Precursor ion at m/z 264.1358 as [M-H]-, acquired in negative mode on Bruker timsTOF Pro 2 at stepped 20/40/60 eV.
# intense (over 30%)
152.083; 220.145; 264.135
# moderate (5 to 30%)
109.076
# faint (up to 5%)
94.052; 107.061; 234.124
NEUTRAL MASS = 265.1426
PRECURSOR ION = C13H18N3O3-
FRAGMENTS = 220.145 C12H18N3O-; 152.083 C7H10N3O-; 109.076 C6H9N2-
NEUTRAL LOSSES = CO2 (carbon dioxide) to 220.145
FORMULA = C13H19N3O3
RDBE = 6
GROUPS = carboxylic acid; amide; pyrrolidine; pyrazole
SMILES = Cc1nn(C)c(C)c1C(=O)N1CCC(C)(C(=O)O)C1
NAME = 3-methyl-1-(1,3,5-trimethyl-1H-pyrazole-4-carbonyl)pyrrolidine-3-carboxylic acid
